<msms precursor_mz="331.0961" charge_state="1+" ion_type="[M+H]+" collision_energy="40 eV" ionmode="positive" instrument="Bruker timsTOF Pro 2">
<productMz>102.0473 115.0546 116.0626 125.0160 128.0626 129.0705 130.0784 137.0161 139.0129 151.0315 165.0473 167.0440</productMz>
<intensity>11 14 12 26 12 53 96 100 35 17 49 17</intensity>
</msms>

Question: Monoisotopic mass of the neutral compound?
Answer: 330.0884
Question: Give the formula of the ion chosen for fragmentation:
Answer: C16H16ClN4O2+
Question: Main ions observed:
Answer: 137.0161 C8H6Cl+; 130.0784 C10H10+; 129.0705 C10H9+
Question: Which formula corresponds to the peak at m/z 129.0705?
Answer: C10H9+
Question: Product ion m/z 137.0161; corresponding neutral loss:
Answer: C8H10N4O2
Question: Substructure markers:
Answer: 125.0160 = chlorobenzyl
Question: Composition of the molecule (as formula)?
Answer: C16H15ClN4O2
Question: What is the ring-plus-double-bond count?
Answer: 11
Question: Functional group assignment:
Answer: benzene ring; aryl chloride
Question: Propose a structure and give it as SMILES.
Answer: Cc1nc(Cc2noc(C3(c4cccc(Cl)c4)CCC3)n2)no1
Question: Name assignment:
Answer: 5-[1-(3-chlorophenyl)cyclobutyl]-3-[(5-methyl-1,2,4-oxadiazol-3-yl)methyl]-1,2,4-oxadiazole
